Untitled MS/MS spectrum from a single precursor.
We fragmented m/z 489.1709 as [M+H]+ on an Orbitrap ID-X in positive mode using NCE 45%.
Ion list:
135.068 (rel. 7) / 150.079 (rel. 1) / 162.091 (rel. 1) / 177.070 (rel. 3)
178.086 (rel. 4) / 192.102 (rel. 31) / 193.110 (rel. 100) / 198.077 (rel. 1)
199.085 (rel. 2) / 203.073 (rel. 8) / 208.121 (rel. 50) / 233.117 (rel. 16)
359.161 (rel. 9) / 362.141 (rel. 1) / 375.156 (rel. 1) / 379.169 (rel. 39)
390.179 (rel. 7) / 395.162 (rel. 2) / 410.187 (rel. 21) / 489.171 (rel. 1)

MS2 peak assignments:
410.187 C21H23FN6O2+, 379.169 C20H20FN6O+, 359.161 C20H19N6O+, 203.073 C10H8FN4+, 192.102 C11H14NO2+, 178.086 C10H12NO2+
What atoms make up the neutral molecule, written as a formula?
C22H25FN6O4S
How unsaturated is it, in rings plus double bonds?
13
Suggested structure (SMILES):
COc1cc(N2CCOCC2)ccc1Nc1ncc(F)c(Nc2ccccc2NS(C)(=O)=O)n1
